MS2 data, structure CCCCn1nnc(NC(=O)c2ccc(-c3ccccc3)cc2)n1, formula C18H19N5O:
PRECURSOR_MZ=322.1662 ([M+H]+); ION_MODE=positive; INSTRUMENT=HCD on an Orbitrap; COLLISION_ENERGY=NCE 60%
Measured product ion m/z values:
(181.0644,100)(C13H9O+) (153.0694,39)(C12H9+) (152.0616,9)(C12H8+) (165.0695,4)(C13H9+) (155.0851,4)(C12H11+) (171.0801,4) (57.0695,2)(C4H9+)
